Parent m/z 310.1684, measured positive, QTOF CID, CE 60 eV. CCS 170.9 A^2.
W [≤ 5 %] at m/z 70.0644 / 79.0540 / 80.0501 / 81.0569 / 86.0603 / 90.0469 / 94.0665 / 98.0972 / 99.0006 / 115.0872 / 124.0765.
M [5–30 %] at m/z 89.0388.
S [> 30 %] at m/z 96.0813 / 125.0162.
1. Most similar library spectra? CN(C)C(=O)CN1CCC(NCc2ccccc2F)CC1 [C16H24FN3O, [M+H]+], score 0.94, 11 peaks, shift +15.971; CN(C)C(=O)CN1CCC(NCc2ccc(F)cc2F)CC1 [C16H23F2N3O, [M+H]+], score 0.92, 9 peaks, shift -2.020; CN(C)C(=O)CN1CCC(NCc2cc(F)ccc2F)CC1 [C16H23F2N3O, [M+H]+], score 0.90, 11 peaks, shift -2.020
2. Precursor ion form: [M+H]+
3. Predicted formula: C16H24ClN3O
4. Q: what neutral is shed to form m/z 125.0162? C9H19N3O
5. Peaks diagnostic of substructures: 125.0162 = chlorobenzyl
6. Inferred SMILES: CN(C)C(=O)CN1CCC(NCc2ccccc2Cl)CC1
7. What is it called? 2-(4-{[(2-chlorophenyl)methyl]amino}piperidin-1-yl)-N,N-dimethylacetamide
